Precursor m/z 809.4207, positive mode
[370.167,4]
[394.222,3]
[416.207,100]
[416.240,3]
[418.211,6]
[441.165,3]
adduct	[2M+Na]+
formula	C22H27N5O2
smiles	Cc1cc2nc(C)c(CCC(=O)N3CCN(c4ccccc4O)CC3)c(C)n2n1
instrument	Bruker timsTOF Pro 2
collision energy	40 eV
ccs	274.5
